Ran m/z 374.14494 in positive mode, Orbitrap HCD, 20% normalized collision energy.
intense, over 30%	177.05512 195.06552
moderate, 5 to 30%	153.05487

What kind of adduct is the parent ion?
[M+NH4]+
Annotated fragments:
195.06552 C10H11O4+; 177.05512 C10H9O3+; 153.05487 C8H9O3+
What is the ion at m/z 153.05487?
C8H9O3+
Anyone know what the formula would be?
C16H20O9
Ontology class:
Organooxygen compounds / Carbohydrates and carbohydrate conjugates
Tentative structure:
COc1ccc(C=CC(=O)O)c(OC2OC(CO)C(O)C(O)C2O)c1
Predominant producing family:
Asteraceae
